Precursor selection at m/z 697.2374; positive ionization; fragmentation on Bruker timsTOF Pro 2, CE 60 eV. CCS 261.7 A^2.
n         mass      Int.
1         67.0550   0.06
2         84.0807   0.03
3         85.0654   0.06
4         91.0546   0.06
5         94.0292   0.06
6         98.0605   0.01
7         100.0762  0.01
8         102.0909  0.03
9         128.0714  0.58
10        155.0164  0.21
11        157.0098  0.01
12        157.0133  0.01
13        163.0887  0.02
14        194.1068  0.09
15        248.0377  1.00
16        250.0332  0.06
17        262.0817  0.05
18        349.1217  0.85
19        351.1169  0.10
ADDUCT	[2M+H]+
FORMULA	C17H20N2O4S
SMILES	Cc1ccc(S(=O)(=O)n2ccc(C(=O)N3CCC(CO)C3)c2)cc1
